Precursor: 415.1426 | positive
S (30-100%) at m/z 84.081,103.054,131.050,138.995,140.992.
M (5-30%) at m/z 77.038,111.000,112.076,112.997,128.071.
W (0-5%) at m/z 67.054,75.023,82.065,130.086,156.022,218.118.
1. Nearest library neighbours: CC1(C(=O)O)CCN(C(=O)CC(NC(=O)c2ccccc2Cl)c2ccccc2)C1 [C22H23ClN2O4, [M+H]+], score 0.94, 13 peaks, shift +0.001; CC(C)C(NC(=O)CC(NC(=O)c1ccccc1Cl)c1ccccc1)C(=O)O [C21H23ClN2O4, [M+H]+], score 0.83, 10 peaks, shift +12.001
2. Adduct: [M+H]+
3. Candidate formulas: C23H19ClN6 (-1.6 ppm), C22H23ClN2O4 (+1.7 ppm), C12H24Cl2F4N6O (+6.9 ppm), C12H26F4N4O3S2 (-7.1 ppm); 190 CHNOPSFCl formulas within 10 ppm
4. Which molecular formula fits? C22H23ClN2O4
5. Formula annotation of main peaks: 138.995 C7H4ClO+, 131.050 C9H7O+, 84.081 C5H10N+
6. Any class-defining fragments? 84.081 = tetrahydropyridinium (piperidine type); 77.038 = phenyl
7. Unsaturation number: 12
8. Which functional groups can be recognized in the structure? carboxylic acid, amide, benzene ring, piperidine, aryl chloride
9. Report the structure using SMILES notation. O=C(NC(CC(=O)N1CCCC(C(=O)O)C1)c1ccccc1)c1ccccc1Cl
10. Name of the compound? 1-{3-[(2-chlorophenyl)formamido]-3-phenylpropanoyl}piperidine-3-carboxylic acid
11. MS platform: Bruker timsTOF Pro 2
12. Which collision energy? 60 eV
13. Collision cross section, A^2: 198.1
